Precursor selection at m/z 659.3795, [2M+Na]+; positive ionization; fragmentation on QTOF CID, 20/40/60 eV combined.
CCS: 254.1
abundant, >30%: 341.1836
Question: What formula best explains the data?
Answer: C18H26N2O3
